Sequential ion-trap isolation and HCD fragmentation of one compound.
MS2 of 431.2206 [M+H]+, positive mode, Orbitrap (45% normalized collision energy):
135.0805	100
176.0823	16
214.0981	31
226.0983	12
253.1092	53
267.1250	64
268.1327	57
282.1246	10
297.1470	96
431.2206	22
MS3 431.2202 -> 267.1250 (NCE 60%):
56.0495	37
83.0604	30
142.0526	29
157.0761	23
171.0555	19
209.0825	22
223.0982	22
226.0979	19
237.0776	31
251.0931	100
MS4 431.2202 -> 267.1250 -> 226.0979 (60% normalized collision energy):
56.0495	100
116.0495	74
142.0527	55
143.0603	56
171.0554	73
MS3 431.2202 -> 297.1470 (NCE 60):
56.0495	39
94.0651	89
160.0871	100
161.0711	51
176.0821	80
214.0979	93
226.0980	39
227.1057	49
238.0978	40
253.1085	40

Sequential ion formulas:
C24H27N6O2+ -(C9H10O)-> C15H17N6O+
{"formula": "C24H26N6O2", "smiles": "n1nc(NC(C)c2ccc(OC)cc2)c(C)cc1-c1ccc(-n2cnc(C)c2)c(OC)n1", "name": "A beta 42-IN-2"}
